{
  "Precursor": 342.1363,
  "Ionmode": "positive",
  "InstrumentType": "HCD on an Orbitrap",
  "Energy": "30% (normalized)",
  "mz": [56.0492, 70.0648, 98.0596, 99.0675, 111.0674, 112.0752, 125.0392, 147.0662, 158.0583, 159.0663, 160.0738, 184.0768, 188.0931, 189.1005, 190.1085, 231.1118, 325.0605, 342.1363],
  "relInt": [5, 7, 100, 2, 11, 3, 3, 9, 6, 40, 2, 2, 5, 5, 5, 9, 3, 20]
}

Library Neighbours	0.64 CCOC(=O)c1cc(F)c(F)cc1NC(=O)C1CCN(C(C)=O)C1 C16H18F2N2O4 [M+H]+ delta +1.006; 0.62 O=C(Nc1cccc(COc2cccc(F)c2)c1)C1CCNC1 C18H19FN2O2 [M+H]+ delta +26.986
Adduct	[M+H]+
Neutral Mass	341.1288
Candidate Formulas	C17H16FN5O2 (+0.6 ppm), C13H21F2NO7 (+1.2 ppm), C9H23N7O3S2 (-4.0 ppm), C12H16F5N5O (+4.5 ppm); 25 CHNOPSFCl formulas within 5 ppm
Formula	C17H16FN5O2
Rdbe	12
Smiles	CN(C(=O)COc1ccc(F)cc1)C1CN(c2nccnc2C#N)C1
Name	N-[1-(3-Cyanopyrazin-2-yl)azetidin-3-yl]-2-(4-fluorophenoxy)-N-methylacetamide
